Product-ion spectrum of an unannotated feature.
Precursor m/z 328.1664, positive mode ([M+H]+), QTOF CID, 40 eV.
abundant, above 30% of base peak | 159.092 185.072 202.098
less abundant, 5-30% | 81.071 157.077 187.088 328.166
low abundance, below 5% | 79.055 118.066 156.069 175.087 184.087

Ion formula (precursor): C18H22N3O3+
Identify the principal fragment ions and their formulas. 202.098 C11H12N3O+; 187.088 C11H11N2O+; 185.072 C11H9N2O+; 159.092 C10H11N2+; 157.077 C10H9N2+; 118.066 C8H8N+; 81.071 C6H9+
What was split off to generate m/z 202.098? C7H10O2
Formula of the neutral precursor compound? C18H21N3O3
Functional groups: carboxylic acid; amide; benzene ring
Proposed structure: C1(C(=O)O)CCC(NC(=O)c2ccc3nc(C)c(C)nc3c2)CC1
